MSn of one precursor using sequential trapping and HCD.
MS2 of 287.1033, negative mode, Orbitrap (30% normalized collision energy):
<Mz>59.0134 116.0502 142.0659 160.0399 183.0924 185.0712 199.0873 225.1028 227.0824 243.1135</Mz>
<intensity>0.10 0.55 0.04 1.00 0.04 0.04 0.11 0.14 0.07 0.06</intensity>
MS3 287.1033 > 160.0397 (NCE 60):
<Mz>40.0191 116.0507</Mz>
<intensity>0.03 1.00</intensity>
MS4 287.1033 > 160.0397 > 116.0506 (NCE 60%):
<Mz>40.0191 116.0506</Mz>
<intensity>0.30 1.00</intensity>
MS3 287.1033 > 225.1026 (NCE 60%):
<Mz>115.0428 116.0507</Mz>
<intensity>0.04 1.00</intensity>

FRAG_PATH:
C15H15N2O4- -(CH2O3)-> C14H13N2O-
The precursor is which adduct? [M-H]-. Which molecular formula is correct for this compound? C15H16N2O4. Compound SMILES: O=C(O)CC1CN(C(=O)c2cc3ccccc3[nH]2)CCO1.
